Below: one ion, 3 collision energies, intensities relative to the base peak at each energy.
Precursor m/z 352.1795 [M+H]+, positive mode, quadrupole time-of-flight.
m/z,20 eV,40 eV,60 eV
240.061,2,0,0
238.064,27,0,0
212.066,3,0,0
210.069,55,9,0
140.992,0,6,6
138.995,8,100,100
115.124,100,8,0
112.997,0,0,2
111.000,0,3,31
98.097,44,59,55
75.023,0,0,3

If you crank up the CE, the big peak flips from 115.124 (C6H15N2+) to 138.995 (C7H4ClO+).
Question: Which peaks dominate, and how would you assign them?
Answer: 238.064 C12H13ClNO2+; 210.069 C11H13ClNO+; 138.995 C7H4ClO+; 115.124 C6H15N2+; 111.000 C6H4Cl+; 98.097 C6H12N+
Question: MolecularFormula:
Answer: C18H26ClN3O2
Question: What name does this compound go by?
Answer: N-{1-[4-(aminomethyl)piperidin-1-yl]-3-methyl-1-oxobutan-2-yl}-2-chlorobenzamide
Question: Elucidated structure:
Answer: CC(C)C(NC(=O)c1ccccc1Cl)C(=O)N1CCC(CN)CC1
